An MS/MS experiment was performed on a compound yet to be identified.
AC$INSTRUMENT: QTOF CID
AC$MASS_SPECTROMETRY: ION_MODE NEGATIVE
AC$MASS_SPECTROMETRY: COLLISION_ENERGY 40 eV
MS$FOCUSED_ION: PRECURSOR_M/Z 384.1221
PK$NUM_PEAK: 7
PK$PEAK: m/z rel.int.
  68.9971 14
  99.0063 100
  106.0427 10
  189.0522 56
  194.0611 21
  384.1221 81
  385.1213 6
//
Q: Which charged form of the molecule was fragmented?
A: [M-H]-
Q: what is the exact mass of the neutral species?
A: 385.1290
Q: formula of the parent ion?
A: C22H17F3NO2-
Q: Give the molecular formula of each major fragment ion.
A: 194.0611 C13H8NO-, 106.0427 C7H6O-, 99.0063 C2H2F3O-
Q: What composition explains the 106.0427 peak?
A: C7H6O-
Q: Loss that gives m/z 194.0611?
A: C9H9F3O
Q: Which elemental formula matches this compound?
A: C22H18F3NO2
Q: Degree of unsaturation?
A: 13
Q: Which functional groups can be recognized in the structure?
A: amide; benzene ring; trifluoromethyl
Q: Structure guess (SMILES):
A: O=C(Nc1ccccc1-c1ccccc1)c1ccc(COCC(F)(F)F)cc1
